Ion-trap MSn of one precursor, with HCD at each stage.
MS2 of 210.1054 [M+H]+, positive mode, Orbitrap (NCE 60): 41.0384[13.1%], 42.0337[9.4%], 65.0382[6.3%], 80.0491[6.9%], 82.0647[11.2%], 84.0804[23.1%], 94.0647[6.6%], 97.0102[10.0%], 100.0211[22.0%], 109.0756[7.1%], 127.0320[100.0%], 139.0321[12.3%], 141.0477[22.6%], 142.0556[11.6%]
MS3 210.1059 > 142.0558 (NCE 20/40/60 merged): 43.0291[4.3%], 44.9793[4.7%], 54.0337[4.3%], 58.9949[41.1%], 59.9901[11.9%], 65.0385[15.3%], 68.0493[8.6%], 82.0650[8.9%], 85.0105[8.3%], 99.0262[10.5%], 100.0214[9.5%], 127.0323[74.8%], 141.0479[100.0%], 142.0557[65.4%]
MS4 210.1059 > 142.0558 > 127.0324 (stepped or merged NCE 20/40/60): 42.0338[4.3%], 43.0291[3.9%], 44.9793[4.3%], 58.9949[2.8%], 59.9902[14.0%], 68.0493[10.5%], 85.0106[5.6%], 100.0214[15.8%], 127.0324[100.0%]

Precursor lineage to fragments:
C10H16N3S+ -(C4H6N)-> C6H10N2S+ -(CH3)-> C5H7N2S+
formula: C10H15N3S
smiles: C=CCN1CCc2nc(N)sc2CC1
name: Talipexole
